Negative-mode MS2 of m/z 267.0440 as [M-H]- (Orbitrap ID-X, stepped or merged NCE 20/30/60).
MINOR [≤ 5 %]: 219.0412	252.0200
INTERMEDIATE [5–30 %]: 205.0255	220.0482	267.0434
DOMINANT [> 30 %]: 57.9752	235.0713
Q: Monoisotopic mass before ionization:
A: 268.0518
Q: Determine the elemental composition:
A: C11H12N2O4S
Q: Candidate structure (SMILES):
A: COc1cc(-c2n[nH]c(=S)o2)cc(OC)c1OC
